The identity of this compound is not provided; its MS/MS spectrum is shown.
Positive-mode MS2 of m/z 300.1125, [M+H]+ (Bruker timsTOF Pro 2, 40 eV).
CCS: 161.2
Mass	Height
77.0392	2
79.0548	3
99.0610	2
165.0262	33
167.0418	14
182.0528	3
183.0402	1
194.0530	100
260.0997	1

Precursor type [M+H]+; M(neutral) = 300.1125 - 1.0073 = 299.1052 Da.
Searched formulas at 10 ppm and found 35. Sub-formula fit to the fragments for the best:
C11H17N5O3S 0.0 ppm, 98%
C9H19F2N5S2 +0.8 ppm, 98%
C14H13F4N3 +2.2 ppm, 99%
C7H16F2N7O2P -6.3 ppm, 100%
C13H15F2N3O3 -9.8 ppm, 99%
Fragment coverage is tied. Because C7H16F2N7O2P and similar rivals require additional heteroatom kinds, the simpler C14H13F4N3 is chosen (+2.2 ppm; RDBE 8).
Key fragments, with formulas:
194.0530 C9H6F2N3+, loss of C5H8F2
167.0418 C8H5F2N2+, loss of C6H9F2N
165.0262 C8H3F2N2+, loss of C6H11F2N
Substructure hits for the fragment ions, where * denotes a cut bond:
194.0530 *CNc1cnc2cc(F)c(F)cc2n1
167.0418 *c1cnc2cc(F)c(F)cc2n1
165.0262 *c1cnc2cc(F)c(F)cc2n1
The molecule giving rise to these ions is Fc1cc2ncc(NCC3CCCC3(F)F)nc2cc1F (C14H13F4N3).
